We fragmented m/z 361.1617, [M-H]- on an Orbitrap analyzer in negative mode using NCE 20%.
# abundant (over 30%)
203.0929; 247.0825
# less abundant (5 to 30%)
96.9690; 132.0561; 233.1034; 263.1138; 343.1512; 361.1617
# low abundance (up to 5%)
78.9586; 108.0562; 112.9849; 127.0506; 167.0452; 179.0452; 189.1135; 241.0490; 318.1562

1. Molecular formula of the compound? C16H22N6O4
2. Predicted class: Amino acids, peptides, and analogues
3. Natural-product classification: Amino acids and Peptides; Small peptides
4. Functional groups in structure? amide; lactam; pyrrolidine; imidazole
5. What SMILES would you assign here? NC(=O)C1CCCN1C(=O)C(Cc1cnc[nH]1)NC(=O)C1CCC(=O)N1
6. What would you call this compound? protirelin
7. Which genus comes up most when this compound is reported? Homo
